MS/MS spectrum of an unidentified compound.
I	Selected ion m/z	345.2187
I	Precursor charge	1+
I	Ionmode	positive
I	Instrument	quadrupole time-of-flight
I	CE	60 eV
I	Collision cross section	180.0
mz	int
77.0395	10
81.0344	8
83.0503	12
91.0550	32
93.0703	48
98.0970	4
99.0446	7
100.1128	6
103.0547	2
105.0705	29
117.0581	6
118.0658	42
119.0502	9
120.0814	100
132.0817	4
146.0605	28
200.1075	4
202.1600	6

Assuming [M+H]+, what neutral mass results? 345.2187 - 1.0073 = 344.2114 Da.
Candidates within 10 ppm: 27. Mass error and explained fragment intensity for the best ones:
C20H28N2O3 +4.2 ppm, 97%
C15H26F2N6O -6.4 ppm, 86%
C14H29N6O2P +7.2 ppm, 89%
C13H25FN8O2 +8.6 ppm, 88%
Note: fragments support C20H28N2O3 best. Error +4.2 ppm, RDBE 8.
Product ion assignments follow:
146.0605 C9H8NO+, loss of C11H21NO2
120.0814 C8H10N+, loss of C12H19NO3
119.0502 C8H7O+, loss of C12H22N2O2
118.0658 C8H8N+, loss of C12H21NO3
105.0705 C8H9+, loss of C12H20N2O3
93.0703 C7H9+, loss of C13H20N2O3
91.0550 C7H7+, loss of C13H22N2O3; benzyl/tropylium
83.0503 C5H7O+, loss of C15H22N2O2
77.0395 C6H5+, loss of C14H24N2O3; phenyl
Fragment-to-structure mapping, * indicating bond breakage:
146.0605 *Cc1ccccc1CNC(*)=O
120.0814 *Cc1ccccc1CN*
118.0658 *Cc1ccccc1CN*
105.0705 *Cc1ccccc1C*
So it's c1cccc(CNC(=O)C2(C(=O)O)CCC2)c1CN1CCCCC1C, which fits C20H28N2O3.
